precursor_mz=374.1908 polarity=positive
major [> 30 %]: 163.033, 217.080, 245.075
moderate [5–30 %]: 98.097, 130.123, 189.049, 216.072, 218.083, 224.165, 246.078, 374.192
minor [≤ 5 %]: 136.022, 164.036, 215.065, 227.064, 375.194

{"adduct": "[M+H]+", "formula": "C20H27N3O2S", "fragments": "245.075 C13H13N2OS+, 224.165 C13H22NO2+, 217.080 C12H13N2S+, 189.049 C10H9N2S+, 163.033 C8H7N2S+", "rdbe": "9", "groups": "amide, methoxy, benzene ring, piperidine, thiazole", "name": "2-{4-[4-(methoxymethyl)piperidine-1-carbonyl]piperidin-1-yl}-1,3-benzothiazole", "smiles": "COCC1CCN(C(=O)C2CCN(c3nc4ccccc4s3)CC2)CC1", "instrument": "Bruker timsTOF Pro 2", "collision_energy": "40 eV", "ccs": "191.8"}
